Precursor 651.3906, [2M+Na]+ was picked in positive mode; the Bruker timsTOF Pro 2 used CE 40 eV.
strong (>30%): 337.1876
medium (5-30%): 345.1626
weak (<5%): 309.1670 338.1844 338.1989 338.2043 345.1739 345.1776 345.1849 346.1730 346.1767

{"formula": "C19H26N2O2"}
